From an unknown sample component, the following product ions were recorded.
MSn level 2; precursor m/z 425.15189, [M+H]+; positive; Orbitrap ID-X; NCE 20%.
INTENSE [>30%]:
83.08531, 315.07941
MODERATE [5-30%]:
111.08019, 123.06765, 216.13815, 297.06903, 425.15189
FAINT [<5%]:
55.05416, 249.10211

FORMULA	C23H24N2O4S
SMILES	COc1ccc(N(C(=O)C2CCCCC2)S(=O)(=O)c2cccc3cccnc23)cc1
